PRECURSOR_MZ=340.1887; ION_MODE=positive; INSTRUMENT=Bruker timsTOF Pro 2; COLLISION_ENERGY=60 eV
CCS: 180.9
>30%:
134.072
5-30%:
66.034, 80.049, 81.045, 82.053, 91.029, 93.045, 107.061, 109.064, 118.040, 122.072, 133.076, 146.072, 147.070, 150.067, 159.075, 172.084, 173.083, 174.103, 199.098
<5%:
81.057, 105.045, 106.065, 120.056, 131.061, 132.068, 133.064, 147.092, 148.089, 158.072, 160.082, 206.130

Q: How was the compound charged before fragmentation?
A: [M+H]+
Q: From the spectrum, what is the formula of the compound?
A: C17H21N7O
Q: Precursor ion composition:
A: C17H22N7O+
Q: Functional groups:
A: methoxy, nitrile, pyrrolidine, pyrimidine
Q: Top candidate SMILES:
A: COC1CC(CNc2nc(C)cc(C#N)n2)N(c2cc(C)ncn2)C1
